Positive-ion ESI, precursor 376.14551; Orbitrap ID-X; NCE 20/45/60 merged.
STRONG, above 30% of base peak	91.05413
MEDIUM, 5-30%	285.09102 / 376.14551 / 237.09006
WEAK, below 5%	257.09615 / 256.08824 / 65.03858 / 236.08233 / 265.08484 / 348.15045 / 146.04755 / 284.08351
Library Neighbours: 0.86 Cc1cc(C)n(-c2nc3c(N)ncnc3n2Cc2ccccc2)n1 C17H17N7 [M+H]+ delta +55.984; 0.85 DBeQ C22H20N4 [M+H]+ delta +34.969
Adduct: [M+H]+
Formula: C22H18FN3O2
Diagnostic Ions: 91.05413 = benzyl/tropylium
Groups: phenol, aniline nitrogen, benzene ring, pyrimidine, aryl fluoride
Smiles: Cc1cc(F)c(Nc2ncnc3cc(OCc4ccccc4)ccc23)cc1O
